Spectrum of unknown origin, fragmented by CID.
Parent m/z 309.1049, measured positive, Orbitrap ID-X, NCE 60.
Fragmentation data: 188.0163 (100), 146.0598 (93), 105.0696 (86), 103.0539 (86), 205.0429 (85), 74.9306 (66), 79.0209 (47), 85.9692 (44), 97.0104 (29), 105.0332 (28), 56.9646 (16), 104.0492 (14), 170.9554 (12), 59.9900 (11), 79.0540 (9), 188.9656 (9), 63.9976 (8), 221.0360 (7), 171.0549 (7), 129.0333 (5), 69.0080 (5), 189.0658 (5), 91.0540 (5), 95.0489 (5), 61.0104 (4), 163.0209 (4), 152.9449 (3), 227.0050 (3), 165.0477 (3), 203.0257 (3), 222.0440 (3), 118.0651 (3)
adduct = [M+H]+
formula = C18H16N2OS
smiles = c1(SC(C)c2ccccc2)nc(=O)cc(-c2ccccc2)[nH]1
